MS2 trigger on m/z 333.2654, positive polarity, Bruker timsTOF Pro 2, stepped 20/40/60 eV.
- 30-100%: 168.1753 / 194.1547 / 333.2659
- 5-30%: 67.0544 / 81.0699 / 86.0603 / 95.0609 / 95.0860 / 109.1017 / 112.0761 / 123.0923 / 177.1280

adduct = [M+H]+
neutral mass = 332.2576
precursor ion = C19H33N4O+
fragments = 194.1547 C12H20NO+; 168.1753 C11H22N+; 109.1017 C8H13+
formula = C19H32N4O
rdbe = 6
groups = urea, pyrazole
smiles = CC(Cc1cnn(C)c1)NC(=O)N1CCCC2(CCCCC2)CC1
